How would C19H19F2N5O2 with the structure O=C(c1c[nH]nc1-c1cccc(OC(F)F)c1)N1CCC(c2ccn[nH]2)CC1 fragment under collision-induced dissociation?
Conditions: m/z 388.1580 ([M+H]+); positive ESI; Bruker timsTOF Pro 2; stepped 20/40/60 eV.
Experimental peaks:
m/z (Th),abundance,annotation
81.045,2,C4H5N2+
95.061,3,C5H7N2+
109.076,2,C6H9N2+
114.034,4,
135.092,7,
141.046,6,
150.103,18,
152.119,100,C8H14N3+
169.040,8,
170.048,6,
187.051,13,C10H7N2O2+
189.047,5,
210.037,3,
237.048,76,C11H7F2N2O2+
320.151,2,C18H18N5O+
348.147,24,C19H18N5O2+
388.159,63,C19H20F2N5O2+
CCS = 182.6
